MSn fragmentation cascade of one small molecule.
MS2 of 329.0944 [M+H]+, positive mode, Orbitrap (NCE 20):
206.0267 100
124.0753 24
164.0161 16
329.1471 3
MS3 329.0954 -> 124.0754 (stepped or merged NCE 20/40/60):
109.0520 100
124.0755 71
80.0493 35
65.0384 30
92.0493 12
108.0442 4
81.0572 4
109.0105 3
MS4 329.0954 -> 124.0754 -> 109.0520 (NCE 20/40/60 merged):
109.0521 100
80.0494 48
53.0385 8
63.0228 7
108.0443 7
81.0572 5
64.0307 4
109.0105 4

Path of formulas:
C17H17N2O3S+ -(C10H7NO2S)-> C7H10NO+ -(CH3)-> C6H7NO+
FORMULA: C17H16N2O3S
SMILES: COc1ccccc1NC(=O)CC1Sc2ccccc2NC1=O
